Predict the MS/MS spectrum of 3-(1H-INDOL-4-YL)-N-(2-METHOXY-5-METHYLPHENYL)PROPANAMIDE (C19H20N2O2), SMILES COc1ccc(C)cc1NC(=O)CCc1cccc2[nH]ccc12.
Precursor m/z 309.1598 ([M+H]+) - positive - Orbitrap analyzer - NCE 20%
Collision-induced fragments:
minor (<5%): 144.0809 309.1588
dominant (>30%): 130.0652 138.0914 172.0758
